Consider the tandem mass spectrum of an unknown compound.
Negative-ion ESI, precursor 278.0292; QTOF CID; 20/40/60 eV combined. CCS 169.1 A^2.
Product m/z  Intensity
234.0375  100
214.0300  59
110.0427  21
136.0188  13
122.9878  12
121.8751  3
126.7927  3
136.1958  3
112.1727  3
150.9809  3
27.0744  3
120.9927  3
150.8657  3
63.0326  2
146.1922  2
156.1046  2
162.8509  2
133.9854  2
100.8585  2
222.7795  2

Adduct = [M-H]-
Formula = C13H10FNO3S
Smiles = O=C(Cc1ccsc1)Nc1ccc(F)c(C(=O)O)c1
